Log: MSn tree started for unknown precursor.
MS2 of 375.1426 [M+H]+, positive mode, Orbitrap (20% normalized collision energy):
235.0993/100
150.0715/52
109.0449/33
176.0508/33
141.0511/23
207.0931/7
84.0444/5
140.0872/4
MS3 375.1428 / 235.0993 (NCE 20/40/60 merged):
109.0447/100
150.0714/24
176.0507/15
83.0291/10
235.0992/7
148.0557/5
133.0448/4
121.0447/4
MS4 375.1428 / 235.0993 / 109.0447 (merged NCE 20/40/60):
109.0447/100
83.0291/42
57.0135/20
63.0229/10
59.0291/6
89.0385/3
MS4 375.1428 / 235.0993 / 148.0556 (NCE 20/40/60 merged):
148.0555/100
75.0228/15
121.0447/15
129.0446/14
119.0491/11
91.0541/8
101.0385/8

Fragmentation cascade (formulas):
C19H18F3N4O+, minus C8H6F2 gives C11H12FN4O+, minus C4H6N4O gives C7H6F+
C19H18F3N4O+, minus C8H6F2 gives C11H12FN4O+, minus C2H5N3O gives C9H7FN+
1. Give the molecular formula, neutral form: C19H17F3N4O
2. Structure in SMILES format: CC(c1ccc(F)c(F)c1)N(C)C(=O)c1cn(Cc2cccc(F)c2)nn1
